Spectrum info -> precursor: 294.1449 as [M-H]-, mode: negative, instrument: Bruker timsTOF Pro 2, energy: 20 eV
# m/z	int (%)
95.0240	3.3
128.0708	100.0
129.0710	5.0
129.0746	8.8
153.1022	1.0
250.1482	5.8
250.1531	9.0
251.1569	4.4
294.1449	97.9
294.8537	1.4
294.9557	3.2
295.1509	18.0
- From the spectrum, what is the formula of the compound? C14H21N3O4
- Any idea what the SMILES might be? CC(C)c1noc(CCC(=O)N2CCCC(C(=O)O)C2)n1
